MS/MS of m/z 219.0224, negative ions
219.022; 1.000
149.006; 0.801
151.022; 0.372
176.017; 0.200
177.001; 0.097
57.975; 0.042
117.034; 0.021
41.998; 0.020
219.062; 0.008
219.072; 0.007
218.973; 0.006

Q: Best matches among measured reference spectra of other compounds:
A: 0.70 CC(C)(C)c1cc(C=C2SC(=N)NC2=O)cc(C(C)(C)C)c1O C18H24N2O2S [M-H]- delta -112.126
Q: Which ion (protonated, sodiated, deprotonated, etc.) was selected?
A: [M-H]-
Q: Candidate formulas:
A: C7H12ClF3S (-1.6 ppm), C12H9ClO2 (+2.6 ppm), C11H9O3P (+3.4 ppm), C10H8N2O2S (-4.4 ppm); 10 CHNOPSFCl formulas within 5 ppm
Q: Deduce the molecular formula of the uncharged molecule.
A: C10H8N2O2S
Q: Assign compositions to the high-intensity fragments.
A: 176.017 C9H6NOS-; 151.022 C8H7OS-; 149.006 C8H5OS-
Q: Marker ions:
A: 41.998 = cyanate
Q: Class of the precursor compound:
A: Benzenoids > Phenols > 1-hydroxy-2-unsubstituted benzenoids
Q: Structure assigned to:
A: Z-5-(4-Hydroxybenzylidene)-2-imino-1,3-thiazolidin-4-one
Q: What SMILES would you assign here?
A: NC1=NC(=O)C(=Cc2ccc(O)cc2)S1
Q: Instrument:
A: Orbitrap ID-X
Q: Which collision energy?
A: NCE 20%
